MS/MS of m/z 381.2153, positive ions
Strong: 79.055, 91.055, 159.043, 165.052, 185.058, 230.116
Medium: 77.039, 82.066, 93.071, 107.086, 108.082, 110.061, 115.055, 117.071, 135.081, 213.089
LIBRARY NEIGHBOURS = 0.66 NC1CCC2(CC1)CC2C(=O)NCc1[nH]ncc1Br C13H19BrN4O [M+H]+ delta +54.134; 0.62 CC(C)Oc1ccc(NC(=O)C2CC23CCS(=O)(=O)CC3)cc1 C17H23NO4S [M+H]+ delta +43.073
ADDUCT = [M+H]+
CANDIDATE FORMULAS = C16H33FN4OS2 (+0.1 ppm), C23H31ClF2 (-0.6 ppm), C16H25FN8O2 (-1.1 ppm), C21H27F3N2O (+1.3 ppm), C18H28N4O5 (+5.4 ppm); 53 CHNOPSFCl formulas within 10 ppm
FORMULA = C21H27F3N2O
GROUPS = amide, primary amine, benzene ring, piperidine, trifluoromethyl
NAME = 1-{4-[4-(trifluoromethyl)phenyl]piperidine-1-carbonyl}spiro[2.5]octan-6-amine
SMILES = NC1CCC2(CC1)CC2C(=O)N1CCC(c2ccc(C(F)(F)F)cc2)CC1
INSTRUMENT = Bruker timsTOF Pro 2
COLLISION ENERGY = 60 eV
CCS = 199.4
